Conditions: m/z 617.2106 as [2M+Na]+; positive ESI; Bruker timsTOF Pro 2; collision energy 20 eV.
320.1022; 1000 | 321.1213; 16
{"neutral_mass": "297.1113", "formula": "C16H15N3O3"}
